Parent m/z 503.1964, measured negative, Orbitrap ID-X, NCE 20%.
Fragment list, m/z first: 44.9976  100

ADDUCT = [M+HCOO]-
NEUTRAL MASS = 458.1988
FORMULA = C23H30N4O4S
SMILES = CCc1ccc(-c2nn(C)c(=O)c3c2CCCC3)cc1S(=O)(=O)N1CCC(C(N)=O)CC1
